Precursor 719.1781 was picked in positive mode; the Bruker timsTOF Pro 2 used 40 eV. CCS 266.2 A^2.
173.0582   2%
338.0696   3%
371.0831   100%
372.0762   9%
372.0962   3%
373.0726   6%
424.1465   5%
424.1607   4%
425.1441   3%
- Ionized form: [2M+Na]+
- Molecular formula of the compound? C20H16N2O2S
